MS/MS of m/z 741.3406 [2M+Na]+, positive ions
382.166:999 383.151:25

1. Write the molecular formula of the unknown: C18H22FN5O2
2. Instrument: Bruker timsTOF Pro 2
3. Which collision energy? 20 eV
4. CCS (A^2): 252.8
